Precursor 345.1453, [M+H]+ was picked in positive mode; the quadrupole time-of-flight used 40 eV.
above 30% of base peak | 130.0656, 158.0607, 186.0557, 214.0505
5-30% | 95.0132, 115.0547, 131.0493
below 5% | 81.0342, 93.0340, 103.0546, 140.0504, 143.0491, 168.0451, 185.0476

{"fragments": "214.0505 C12H8NO3+, 186.0557 C11H8NO2+, 168.0451 C11H6NO+, 158.0607 C10H8NO+, 95.0132 C5H3O2+", "formula": "C18H20N2O5", "rdbe": "10", "groups": "ester, amide, methoxy, benzene ring, furan", "smiles": "c1ccc(C(=O)Nc2cccc(C(=O)NC(C)(CC)C(=O)OC)c2)o1"}
